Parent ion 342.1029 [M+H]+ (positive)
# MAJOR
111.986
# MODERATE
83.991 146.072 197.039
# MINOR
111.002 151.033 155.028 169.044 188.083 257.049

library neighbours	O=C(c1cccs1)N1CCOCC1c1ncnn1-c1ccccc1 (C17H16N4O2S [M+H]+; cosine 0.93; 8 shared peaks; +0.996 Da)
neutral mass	341.0946
candidate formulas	C12H18ClF2N3O4 (+0.7 ppm), C14H20N3O3PS (-2.0 ppm), C16H15N5O2S (+2.9 ppm), C10H20N3O8P (-9.3 ppm); 82 CHNOPSFCl formulas within 10 ppm
formula	C16H15N5O2S
fragments	188.083 C10H10N3O+, 155.028 C6H7N2OS+, 146.072 C8H8N3+, 111.986 C4H2NOS+, 83.991 C3H2NS+
smiles	O=C(c1ccsn1)N1CCOCC1c1ncnn1-c1ccccc1
instrument	Bruker timsTOF Pro 2
collision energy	40 eV
ccs	173.1
